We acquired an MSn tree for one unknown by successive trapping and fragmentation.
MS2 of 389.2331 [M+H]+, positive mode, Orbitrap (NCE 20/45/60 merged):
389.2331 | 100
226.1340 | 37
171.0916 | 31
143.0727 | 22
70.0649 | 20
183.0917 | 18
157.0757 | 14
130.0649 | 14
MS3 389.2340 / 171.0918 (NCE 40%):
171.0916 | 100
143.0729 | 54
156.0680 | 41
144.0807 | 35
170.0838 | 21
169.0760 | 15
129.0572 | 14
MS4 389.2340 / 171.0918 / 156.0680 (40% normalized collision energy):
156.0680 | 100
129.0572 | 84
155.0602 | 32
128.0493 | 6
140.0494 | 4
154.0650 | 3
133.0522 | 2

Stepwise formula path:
C24H29N4O+, minus C13H18N2O gives C11H11N2+, minus CH3 gives C10H8N2+
Formula: C24H28N4O
Smiles: Cc1cc(C)c(NC(=O)CN2CCN(c3ccnc4ccccc34)CC2)c(C)c1
